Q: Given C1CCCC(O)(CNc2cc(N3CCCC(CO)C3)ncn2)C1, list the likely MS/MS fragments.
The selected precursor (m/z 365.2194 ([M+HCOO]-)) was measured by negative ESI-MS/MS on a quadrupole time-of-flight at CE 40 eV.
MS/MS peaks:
319.215/999,191.130/835,221.139/428,207.126/288,135.068/65,97.066/56
CCS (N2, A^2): 190.6
